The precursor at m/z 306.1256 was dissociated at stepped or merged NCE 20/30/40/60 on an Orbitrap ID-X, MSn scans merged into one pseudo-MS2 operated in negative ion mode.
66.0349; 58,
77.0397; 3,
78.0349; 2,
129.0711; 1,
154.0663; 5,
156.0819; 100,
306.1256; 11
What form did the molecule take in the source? [M-H]-. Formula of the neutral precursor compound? C18H17N3O2. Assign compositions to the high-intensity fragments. 156.0819 C11H10N-; 154.0663 C11H8N-; 66.0349 C4H4N-. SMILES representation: COc1ccc(NC(=O)C(c2ccccc2)n2cccc2)cn1.
